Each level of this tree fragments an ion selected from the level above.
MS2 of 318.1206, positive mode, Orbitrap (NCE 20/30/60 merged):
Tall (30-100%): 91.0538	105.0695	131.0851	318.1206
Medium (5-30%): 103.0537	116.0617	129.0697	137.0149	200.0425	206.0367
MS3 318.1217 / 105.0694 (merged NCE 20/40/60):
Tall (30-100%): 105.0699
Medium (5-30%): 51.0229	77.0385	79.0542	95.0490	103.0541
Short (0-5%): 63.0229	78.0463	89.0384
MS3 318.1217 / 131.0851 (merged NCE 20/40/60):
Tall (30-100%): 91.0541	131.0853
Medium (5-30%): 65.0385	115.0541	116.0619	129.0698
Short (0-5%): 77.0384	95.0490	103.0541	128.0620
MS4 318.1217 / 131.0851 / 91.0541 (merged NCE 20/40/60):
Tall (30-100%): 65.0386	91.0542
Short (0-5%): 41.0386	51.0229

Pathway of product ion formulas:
C17H15F3N3+, minus C9H6F3N3 gives C8H9+
C17H15F3N3+, minus C7H4F3N3 gives C10H11+, minus C3H4 gives C7H7+
ADDUCT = [M+H]+
FORMULA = C17H14F3N3
SMILES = N1(c2ccc(C(F)(F)F)c(C#N)n2)CCc2ccccc2C1C
